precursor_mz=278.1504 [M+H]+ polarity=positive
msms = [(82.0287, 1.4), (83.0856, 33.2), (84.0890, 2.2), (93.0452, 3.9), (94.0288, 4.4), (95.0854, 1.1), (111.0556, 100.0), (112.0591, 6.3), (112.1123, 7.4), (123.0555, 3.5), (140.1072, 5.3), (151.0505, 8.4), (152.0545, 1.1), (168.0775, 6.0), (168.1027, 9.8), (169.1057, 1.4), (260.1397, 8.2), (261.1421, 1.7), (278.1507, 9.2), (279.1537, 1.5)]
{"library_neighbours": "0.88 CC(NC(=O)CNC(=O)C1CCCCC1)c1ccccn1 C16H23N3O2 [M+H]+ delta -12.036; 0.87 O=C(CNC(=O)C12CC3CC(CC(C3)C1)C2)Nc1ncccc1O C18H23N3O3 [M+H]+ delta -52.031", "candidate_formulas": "C14H19N3O3 (+1.7 ppm), C12H24NO4P (-4.2 ppm), C8H20N7O2P (+5.5 ppm), C9H19F4N3O2 (+6.4 ppm), C14H19F4N (-8.1 ppm); 11 CHNOPSFCl formulas within 10 ppm", "formula": "C14H19N3O3", "neutral_losses": "H2O (water) to 260.1397", "smiles": "O=C(CNC(=O)C1CCCCC1)Nc1ncccc1O", "instrument": "Bruker timsTOF Pro 2", "collision_energy": "stepped 20/40/60 eV", "ccs": "167.8"}
